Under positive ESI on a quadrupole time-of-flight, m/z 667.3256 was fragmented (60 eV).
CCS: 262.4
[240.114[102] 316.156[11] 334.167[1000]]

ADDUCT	[2M+H]+
FORMULA	C19H19N5O
SMILES	Cc1cnc(C(=O)Nc2cccc(-c3cn4c(n3)CCCC4)c2)cn1
